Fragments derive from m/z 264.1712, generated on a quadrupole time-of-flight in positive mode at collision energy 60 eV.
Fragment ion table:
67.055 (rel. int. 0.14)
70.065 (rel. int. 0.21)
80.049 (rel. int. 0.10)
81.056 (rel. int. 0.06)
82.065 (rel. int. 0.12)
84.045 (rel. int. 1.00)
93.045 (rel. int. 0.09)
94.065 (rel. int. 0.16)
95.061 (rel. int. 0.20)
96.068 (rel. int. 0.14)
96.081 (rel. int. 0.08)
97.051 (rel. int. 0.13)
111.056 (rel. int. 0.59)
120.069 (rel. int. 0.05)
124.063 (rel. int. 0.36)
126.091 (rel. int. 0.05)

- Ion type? [M+H]+
- Monoisotopic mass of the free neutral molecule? 263.1634
- What's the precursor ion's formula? C14H22N3O2+
- Which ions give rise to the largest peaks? 124.063 C6H8N2O+, 111.056 C5H7N2O+, 84.045 C4H6NO+
- Note: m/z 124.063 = C6H8N2O+
- Loss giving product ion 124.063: C8H14NO
- Molecular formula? C14H21N3O2
- Degrees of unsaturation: 6
- What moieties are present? phenol; tertiary amine; morpholine; pyrimidine
- Any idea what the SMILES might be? Cc1cc(O)nc(CN2CC(C)OC3(CCC3)C2)n1
